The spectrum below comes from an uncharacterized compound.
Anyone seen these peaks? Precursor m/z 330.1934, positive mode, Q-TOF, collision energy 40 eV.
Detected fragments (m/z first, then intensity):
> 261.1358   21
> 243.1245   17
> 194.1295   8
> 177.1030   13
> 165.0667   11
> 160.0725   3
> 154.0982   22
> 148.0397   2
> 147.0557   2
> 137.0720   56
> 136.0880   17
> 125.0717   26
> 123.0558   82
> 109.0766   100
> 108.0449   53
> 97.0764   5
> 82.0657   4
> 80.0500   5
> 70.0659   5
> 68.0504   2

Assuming [M+H]+, what neutral mass results? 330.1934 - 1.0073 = 329.1861 Da.
With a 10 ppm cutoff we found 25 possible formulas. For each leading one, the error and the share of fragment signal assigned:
C15H28N3O3P -2.1 ppm, 99%
C17H23N5O2 +2.9 ppm, 99%
C12H24ClN9 +5.5 ppm, 96%
Parsimony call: C17H23N5O2 (+2.9 ppm, RDBE 9) beats C15H28N3O3P, which covers the fragments equally but needs more heteroatom kinds.
Peak-by-peak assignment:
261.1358 C13H17N4O2+, loss of C4H7N
243.1245 C13H15N4O+, loss of C4H9NO
154.0982 C7H12N3O+, loss of C10H12N2O
137.0720 C7H9N2O+, loss of C10H15N3O
136.0880 C7H10N3+, loss of C10H14N2O2
125.0717 C6H9N2O+, loss of C11H15N3O
123.0558 C6H7N2O+, loss of C11H17N3O
109.0766 C6H9N2+, loss of C11H15N3O2
108.0449 C6H6NO+, loss of C11H18N4O
Structural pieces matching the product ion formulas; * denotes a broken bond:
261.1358 *Oc1cnccc1CNC(=O)Cn1nc(C)cc1C
243.1245 *c1cnccc1CNC(=O)Cn1nc(C)cc1C
154.0982 *NC(=O)Cn1nc(C)cc1C
137.0720 *C(=O)Cn1nc(C)cc1C
Conclusion: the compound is Cc1cc(C)n(CC(=O)NCc2ccncc2OC2CCNC2)n1, formula C17H23N5O2.
